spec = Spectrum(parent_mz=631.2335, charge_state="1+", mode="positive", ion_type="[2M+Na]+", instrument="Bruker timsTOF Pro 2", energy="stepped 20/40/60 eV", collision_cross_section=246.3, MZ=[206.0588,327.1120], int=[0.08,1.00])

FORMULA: C16H17FN2O3
FRAGMENTS: 327.1120 C16H17FN2NaO3+, 206.0588 C9H10FNNaO2+
SMILES: COC(=O)C(NC(=O)c1[nH]c(C)cc1C)c1ccccc1F
